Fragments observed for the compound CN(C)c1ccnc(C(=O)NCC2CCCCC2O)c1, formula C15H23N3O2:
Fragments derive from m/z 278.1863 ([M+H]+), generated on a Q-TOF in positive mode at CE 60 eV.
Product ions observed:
DOMINANT, >30%:
79.042 [C5H5N+] / 106.053 [C6H6N2+] / 121.076 [C7H9N2+]
INTERMEDIATE, 5-30%:
77.039 / 78.034 [C5H4N+] / 80.047 / 81.058 [C5H7N+] / 92.050 [C6H6N+] / 93.055 / 94.066 [C6H8N+] / 95.062 [C5H7N2+] / 104.050 [C7H6N+] / 105.046 [C6H5N2+] / 119.061 [C7H7N2+]
MINOR, <5%:
67.055 [C5H7+] / 148.087 [C8H10N3+]
